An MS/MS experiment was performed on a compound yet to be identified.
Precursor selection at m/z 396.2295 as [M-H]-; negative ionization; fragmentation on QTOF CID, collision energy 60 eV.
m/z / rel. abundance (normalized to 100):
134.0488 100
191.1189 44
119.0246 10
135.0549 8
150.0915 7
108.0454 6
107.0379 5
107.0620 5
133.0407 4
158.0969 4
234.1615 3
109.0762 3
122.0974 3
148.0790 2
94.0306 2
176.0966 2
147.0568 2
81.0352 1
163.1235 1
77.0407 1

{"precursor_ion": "C23H30N3O3-", "formula": "C23H31N3O3", "rdbe": "10", "smiles": "Cc1nn(CC(C)C)c(C)c1CC(=O)N1CCC(C(=O)O)(c2ccccc2)CC1"}
